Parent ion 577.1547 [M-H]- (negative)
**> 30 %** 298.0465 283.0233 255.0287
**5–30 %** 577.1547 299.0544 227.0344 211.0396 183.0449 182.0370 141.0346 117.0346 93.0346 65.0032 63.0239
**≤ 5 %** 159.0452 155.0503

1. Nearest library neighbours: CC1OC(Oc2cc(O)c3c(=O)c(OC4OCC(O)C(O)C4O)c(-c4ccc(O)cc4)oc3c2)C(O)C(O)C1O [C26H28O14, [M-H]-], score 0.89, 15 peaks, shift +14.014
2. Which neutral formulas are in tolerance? C27H30O14 (-2.7 ppm), C37H32Cl2S (+3.1 ppm), C24H33ClFN2O9P (+4.1 ppm); 403 CHNOPSFCl formulas within 5 ppm
3. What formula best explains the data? C27H30O14
4. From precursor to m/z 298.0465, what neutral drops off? C11H19O8
5. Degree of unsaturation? 13
6. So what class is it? Flavonoids / Flavonoid glycosides
7. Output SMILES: COc1cc(O)c2c(=O)c(OC3OC(CO)C(O)C3OC3OC(C)C(O)C(O)C3O)c(-c3ccc(O)cc3)oc2c1
8. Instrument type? Orbitrap ID-X, MSn scans merged into one pseudo-MS2
9. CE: stepped or merged NCE 20/40/45/60
